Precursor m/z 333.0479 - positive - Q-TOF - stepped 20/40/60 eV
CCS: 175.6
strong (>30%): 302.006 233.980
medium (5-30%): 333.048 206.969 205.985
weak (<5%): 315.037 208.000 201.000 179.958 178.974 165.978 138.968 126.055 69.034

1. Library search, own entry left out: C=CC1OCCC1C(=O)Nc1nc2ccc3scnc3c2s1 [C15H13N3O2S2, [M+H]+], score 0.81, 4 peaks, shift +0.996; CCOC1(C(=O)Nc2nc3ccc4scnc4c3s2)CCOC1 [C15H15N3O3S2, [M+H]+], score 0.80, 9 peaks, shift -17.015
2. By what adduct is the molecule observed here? [M+H]+
3. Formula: C14H12N4O2S2
4. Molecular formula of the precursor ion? C14H13N4O2S2+
5. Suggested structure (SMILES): CNC(=O)C1(C(=O)Nc2nc3ccc4scnc4c3s2)CC1
